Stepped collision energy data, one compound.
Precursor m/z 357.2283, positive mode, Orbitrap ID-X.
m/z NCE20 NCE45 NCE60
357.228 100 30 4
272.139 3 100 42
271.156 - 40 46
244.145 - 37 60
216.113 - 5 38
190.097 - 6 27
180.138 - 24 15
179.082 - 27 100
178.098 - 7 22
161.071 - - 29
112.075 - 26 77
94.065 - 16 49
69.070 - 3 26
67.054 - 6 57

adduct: [M+H]+
fragments: 272.139 C15H18N3O2+; 271.156 C15H19N4O+; 244.145 C14H18N3O+; 216.113 C12H14N3O+; 190.097 C10H12N3O+; 180.138 C11H18NO+; 178.098 C9H12N3O+; 161.071 C9H9N2O+
formula: C20H28N4O2
smiles: Cc1nc(N2CCCC(C(=O)NC3CCCC3)C2)c2c(C)c(C)oc2n1
name: N-CYCLOPENTYL-1-{2,5,6-TRIMETHYLFURO[2,3-D]PYRIMIDIN-4-YL}PIPERIDINE-3-CARBOXAMIDE
